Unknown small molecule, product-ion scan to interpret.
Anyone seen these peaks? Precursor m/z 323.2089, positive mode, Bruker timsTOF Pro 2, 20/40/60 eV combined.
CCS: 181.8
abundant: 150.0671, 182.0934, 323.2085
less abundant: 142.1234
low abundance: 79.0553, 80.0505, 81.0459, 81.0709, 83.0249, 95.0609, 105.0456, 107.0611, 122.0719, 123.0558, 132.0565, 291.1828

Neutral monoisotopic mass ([M+H]+): 323.2089 - 1.0073 = 322.2016 Da
18 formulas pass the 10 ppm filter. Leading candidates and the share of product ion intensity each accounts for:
C13H27FN4O4 0.0 ppm, 98%
C14H31N2O4P -1.6 ppm, 95%
C16H26N4O3 +3.5 ppm, 100%
Preferred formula C16H26N4O3 -- +3.5 ppm, RDBE 6, strongest fragment support.
Proposed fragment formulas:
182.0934 C8H12N3O2+, loss of C8H15NO
150.0671 C7H8N3O+, loss of C9H19NO2
142.1234 C8H16NO+, loss of C8H11N3O2
81.0709 C6H9+, loss of C10H18N4O3
These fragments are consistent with N-[3-(2-methoxyethyl)-1-methyl-1H-pyrazol-5-yl]-6-oxa-9-azaspiro[3.6]decane-9-carboxamide, C16H26N4O3 (COCCc1cc(NC(=O)N2CCOCC3(CCC3)C2)n(C)n1).
